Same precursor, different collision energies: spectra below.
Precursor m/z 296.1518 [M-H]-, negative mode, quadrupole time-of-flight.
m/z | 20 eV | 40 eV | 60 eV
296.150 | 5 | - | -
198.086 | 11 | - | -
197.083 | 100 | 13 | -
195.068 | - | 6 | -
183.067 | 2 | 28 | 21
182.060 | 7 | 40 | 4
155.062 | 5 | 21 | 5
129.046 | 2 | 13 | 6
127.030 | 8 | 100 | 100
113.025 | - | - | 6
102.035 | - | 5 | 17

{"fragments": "197.083 C11H9N4-; 183.067 C10H7N4-; 155.062 C10H7N2-; 102.035 C7H4N-", "formula": "C16H19N5O", "smiles": "Cc1nnc(-c2cccc(C#N)c2)n1CC(=O)NCC(C)C"}
